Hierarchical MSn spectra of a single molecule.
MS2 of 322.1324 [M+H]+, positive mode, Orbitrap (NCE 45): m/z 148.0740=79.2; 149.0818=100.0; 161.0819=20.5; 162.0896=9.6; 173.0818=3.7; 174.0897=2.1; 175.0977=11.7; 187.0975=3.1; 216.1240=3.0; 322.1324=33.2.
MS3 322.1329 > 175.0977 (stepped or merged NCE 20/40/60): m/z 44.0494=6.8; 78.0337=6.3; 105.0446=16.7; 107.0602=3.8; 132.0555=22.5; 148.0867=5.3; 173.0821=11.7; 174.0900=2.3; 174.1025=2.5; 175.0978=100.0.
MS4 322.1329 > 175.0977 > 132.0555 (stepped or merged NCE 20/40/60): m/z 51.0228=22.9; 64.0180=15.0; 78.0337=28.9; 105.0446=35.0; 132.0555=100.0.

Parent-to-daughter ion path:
C14H20N5O2S+ -(C5H9NO2S)-> C9H11N4+ -(C2H5N)-> C7H6N3+
Formula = C14H19N5O2S
Smiles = N1(S(=O)(=O)C2CC2)CCN(c2ncnc3c2ccn3C)CC1
